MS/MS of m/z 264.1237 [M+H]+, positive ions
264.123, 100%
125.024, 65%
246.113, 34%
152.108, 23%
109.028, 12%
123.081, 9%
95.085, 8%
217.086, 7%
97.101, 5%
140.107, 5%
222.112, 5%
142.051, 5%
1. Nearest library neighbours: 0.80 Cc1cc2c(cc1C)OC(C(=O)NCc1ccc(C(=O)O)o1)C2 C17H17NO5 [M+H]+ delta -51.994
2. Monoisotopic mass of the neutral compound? 263.1158
3. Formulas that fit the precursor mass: C7H14F5N5 (-1.9 ppm), C14H17NO4 (+2.5 ppm), C15H18FNS (+7.7 ppm), C14H18ClN3 (-9.5 ppm); 15 CHNOPSFCl formulas within 10 ppm
4. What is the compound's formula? C14H17NO4
5. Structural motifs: carboxylic acid; amide; furan
6. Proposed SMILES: O=C(CC1CC=CCC1)NCc1ccc(C(=O)O)o1
7. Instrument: Bruker timsTOF Pro 2
8. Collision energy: 20 eV
9. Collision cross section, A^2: 157.9
